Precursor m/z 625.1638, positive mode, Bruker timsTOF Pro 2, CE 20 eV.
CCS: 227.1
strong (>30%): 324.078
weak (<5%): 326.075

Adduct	[2M+Na]+
Neutral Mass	301.0881
Formula	C14H17ClFNO3
